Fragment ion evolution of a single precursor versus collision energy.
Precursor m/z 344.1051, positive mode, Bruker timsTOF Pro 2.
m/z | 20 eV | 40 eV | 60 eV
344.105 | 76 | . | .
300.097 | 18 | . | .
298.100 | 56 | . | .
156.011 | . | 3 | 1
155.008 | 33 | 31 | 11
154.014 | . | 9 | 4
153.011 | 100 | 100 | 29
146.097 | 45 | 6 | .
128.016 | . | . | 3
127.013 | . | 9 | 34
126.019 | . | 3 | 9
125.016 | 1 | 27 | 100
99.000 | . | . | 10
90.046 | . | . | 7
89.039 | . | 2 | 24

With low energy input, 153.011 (C8H6ClO+) is the prominent product ion; with high energy input, 125.016 (C7H6Cl+) is.
{"adduct": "[M+H]+", "formula": "C19H18ClNO3", "smiles": "Cc1ccc(C(=O)N2CCC(C(=O)O)(c3ccccc3)C2)cc1Cl", "name": "1-(3-chloro-4-methylbenzoyl)-3-phenylpyrrolidine-3-carboxylic acid"}
